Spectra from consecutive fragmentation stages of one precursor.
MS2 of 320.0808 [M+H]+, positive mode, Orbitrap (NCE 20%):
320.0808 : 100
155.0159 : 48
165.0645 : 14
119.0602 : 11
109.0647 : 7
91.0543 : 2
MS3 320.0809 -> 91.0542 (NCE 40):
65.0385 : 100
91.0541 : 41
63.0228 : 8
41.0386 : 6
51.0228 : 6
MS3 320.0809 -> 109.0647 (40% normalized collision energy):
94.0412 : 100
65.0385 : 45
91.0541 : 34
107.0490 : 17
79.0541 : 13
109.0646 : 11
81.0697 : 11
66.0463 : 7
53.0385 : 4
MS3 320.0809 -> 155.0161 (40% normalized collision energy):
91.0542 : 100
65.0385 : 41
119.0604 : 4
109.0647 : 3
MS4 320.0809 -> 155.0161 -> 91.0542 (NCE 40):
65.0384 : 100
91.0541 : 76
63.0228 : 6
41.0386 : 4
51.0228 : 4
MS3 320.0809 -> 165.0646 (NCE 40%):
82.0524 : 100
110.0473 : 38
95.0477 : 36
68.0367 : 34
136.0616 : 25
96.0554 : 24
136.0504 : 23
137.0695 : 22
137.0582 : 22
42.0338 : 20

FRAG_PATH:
C13H14N5O3S+ -(C6H7N5O3S)-> C7H7+
C13H14N5O3S+ -(C6H7N5O)-> C7H7O2S+ -(O2S)-> C7H7+
C13H14N5O3S+ -(C7H7O2S)-> C6H7N5O+
formula	C13H13N5O3S
smiles	Cc1ccc(S(=O)(=O)Nc2nc3nc(C)cc(=O)n3[nH]2)cc1
